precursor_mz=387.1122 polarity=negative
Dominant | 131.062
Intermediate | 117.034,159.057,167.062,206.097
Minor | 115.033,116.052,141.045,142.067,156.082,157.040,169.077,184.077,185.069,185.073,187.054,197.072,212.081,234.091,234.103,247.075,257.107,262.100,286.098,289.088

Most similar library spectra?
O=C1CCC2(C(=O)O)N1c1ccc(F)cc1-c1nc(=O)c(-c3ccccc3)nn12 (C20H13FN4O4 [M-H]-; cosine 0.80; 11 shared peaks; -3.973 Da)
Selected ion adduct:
[M-H]-
Candidate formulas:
C20H21ClN2O4 (+1.3 ppm), C15H30Cl2N2OS2 (+4.7 ppm), C13H23F3N4O2S2 (-5.1 ppm), C21H16N4O4 (+6.0 ppm), C13H21Cl2F3N6 (+9.8 ppm); 156 CHNOPSFCl formulas within 10 ppm
What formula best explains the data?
C21H16N4O4
For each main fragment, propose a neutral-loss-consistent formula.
157.040 C9H5N2O-, 117.034 C8H5O-, 116.052 C8H6N-
Molecular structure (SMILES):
Cc1cccc2c1N1C(=O)CCC1(C(=O)O)n1nc(-c3ccccc3)c(=O)nc1-2
MS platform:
Bruker timsTOF Pro 2
CE:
60 eV
CCS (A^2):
191.9
